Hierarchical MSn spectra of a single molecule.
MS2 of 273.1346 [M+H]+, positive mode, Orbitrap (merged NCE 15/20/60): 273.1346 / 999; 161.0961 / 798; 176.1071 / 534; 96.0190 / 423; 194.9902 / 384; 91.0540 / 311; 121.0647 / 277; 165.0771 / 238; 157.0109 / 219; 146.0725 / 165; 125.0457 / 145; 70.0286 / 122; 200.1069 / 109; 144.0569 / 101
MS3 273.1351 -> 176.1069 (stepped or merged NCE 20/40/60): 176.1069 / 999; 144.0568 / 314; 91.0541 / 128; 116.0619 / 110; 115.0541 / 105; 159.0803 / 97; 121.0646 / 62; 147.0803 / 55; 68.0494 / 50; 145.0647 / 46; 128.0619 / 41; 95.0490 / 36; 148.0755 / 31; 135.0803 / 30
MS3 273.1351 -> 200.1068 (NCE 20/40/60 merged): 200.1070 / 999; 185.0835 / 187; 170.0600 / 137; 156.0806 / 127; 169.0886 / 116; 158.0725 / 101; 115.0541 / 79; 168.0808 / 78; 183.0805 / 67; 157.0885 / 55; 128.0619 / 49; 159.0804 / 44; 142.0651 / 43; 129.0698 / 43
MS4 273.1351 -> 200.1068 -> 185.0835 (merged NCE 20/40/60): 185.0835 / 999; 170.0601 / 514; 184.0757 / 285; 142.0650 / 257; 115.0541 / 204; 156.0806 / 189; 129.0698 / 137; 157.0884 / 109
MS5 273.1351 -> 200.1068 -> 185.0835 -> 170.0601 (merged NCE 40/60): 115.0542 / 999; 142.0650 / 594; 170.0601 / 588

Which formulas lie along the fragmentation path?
C14H17N4O2+ -(C3H3N3O)-> C11H14NO+
Q: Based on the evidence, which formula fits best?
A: C14H16N4O2
Q: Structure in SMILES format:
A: COc1ccc(C2CCN(C(=O)c3cn[nH]n3)C2)cc1
